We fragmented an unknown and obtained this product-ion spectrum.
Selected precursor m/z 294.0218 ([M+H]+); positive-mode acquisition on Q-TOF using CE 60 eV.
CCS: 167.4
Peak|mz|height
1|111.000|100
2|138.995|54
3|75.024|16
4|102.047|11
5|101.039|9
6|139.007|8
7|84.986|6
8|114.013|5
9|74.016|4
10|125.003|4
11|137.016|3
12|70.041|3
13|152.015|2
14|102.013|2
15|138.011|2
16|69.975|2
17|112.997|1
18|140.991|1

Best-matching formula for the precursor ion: C11H9ClN5OS+. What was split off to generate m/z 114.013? C8H5ClN2O. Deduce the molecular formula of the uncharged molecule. C11H8ClN5OS. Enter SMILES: Clc1ccc(-c2nnc(CSc3nnc[nH]3)o2)cc1.
